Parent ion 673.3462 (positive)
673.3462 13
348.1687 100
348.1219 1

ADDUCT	[2M+Na]+
FORMULA	C19H23N3O2
FRAGMENTS	348.1687 C19H23N3NaO2+
INSTRUMENT	Bruker timsTOF Pro 2
COLLISION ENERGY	stepped 20/40/60 eV
CCS	241.5
